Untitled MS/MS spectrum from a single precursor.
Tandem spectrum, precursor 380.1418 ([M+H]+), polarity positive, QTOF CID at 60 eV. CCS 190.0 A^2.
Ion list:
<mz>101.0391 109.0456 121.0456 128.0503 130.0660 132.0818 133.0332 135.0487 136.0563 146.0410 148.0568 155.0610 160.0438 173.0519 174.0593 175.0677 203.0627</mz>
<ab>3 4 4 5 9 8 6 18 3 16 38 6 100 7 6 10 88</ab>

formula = C21H18FN3O3
smiles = Cc1cc(F)ccc1-n1ccc(C(=O)N2Cc3ccccc3CC2C(=O)O)n1
